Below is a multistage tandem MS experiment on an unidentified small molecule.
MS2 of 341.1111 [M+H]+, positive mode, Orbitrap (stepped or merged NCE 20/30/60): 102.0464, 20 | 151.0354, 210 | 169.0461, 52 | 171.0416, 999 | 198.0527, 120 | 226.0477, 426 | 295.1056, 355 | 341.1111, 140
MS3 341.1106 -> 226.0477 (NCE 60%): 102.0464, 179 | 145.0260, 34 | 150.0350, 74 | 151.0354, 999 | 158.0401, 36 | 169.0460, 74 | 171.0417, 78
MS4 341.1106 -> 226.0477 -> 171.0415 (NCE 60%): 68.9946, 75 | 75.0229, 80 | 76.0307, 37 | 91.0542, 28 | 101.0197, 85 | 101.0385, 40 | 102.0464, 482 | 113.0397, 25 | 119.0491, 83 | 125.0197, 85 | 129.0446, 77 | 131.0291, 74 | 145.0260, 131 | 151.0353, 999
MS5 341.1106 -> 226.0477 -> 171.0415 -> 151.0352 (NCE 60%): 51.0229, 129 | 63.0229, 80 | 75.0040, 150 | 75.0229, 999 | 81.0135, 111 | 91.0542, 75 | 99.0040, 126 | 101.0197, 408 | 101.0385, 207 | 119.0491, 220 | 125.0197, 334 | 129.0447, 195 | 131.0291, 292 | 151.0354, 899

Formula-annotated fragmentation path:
C16H16F3N2O3+ -(C5H9NO2)-> C11H7F3NO+ -(C2HNO)-> C9H6F3+ -(FH)-> C9H5F2+
FORMULA	C16H15F3N2O3
SMILES	FC(F)(F)c1ccccc1-c1nc(CN2CCCC2C(=O)O)co1
